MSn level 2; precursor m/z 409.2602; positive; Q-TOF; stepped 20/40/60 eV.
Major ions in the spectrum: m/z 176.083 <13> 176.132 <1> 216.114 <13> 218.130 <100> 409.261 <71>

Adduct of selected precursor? [M+H]+
What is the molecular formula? C24H32N4O2
Structure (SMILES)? Cc1cc(CNC(=O)N2CCOC(CCc3ccccc3)C2)cc(N2CCCC2)n1
What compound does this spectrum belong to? N-{[2-methyl-6-(pyrrolidin-1-yl)pyridin-4-yl]methyl}-2-(2-phenylethyl)morpholine-4-carboxamide
